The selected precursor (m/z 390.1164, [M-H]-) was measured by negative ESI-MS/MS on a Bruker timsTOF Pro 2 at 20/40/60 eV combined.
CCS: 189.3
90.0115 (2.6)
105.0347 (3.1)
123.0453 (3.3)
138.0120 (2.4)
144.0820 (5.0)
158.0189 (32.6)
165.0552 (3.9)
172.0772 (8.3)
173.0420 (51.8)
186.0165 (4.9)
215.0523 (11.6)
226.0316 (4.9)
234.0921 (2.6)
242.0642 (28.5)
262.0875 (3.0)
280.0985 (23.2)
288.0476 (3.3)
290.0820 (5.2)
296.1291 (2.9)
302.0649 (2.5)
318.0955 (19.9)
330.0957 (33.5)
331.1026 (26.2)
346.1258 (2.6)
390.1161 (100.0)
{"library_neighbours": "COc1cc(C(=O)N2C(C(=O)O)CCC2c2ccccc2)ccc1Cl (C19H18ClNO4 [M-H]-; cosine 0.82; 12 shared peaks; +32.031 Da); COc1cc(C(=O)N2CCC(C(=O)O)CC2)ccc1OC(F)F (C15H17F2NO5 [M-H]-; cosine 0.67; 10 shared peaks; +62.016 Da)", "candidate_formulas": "C20H19F2NO5 (+1.4 ppm), C11H18F5N7OS (+5.9 ppm), C9H21ClF2N9O2P (+6.2 ppm), C12H21N7O6S (-9.5 ppm); 129 CHNOPSFCl formulas within 10 ppm", "formula": "C20H19F2NO5", "fragments": "330.0957 C18H14F2NO3-; 318.0955 C17H14F2NO3-; 290.0820 C18H12NO3-; 280.0985 C17H14NO3-; 242.0642 C11H10F2NO3-; 173.0420 C8H7F2O2-; 172.0772 C11H10NO-; 158.0189 C7H4F2O2-", "groups": "carboxylic acid; amide; methoxy; benzene ring; pyrrolidine", "smiles": "COc1cc(C(=O)N2C(C(=O)O)CCC2c2ccccc2)ccc1OC(F)F"}
